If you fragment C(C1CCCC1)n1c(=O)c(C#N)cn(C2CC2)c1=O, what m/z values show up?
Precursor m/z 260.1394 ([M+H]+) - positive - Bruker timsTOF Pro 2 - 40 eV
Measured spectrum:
<peaks>
178.062[40] C8H8N3O2+
138.029[17] C5H4N3O2+
135.056[100] C7H7N2O+
108.045[17]
107.060[13] C6H7N2+
95.024[18]
84.044[10]
83.086[29] C6H11+
</peaks>
